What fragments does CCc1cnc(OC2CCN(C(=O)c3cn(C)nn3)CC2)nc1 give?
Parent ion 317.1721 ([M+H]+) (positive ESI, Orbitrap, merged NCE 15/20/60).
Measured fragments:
big peaks (above 30% of base peak): 84.044 [C4H6NO+],193.108 [C9H13N4O+] | mid-size peaks (5-30%): 42.034 [C2H4N+],82.065 [C5H8N+],110.035 [C4H4N3O+],122.096,125.071 [C6H9N2O+],128.045,137.107 [C8H13N2+],139.061 [C5H7N4O+],191.093 [C9H11N4O+],317.172 [C15H21N6O2+] | small peaks (below 5%): 80.049 [C5H6N+],91.054,94.065 [C6H8N+],109.076 [C6H9N2+]
